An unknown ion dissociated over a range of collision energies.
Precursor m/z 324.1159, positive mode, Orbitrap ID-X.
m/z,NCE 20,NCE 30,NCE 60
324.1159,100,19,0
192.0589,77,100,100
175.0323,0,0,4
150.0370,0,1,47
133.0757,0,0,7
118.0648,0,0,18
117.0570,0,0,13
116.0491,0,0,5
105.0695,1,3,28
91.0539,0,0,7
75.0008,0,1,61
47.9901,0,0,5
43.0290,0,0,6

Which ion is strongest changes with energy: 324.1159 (C18H18N3OS+) at the low end, 192.0589 (C9H10N3S+) at the high end.
- Which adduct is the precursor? [M+H]+
- Write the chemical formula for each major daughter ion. 192.0589 C9H10N3S+; 118.0648 C8H8N+; 105.0695 C8H9+
- Formula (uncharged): C18H17N3OS
- What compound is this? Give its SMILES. Cc1ccccc1-c1nnc(NC(=O)CCc2ccccc2)s1
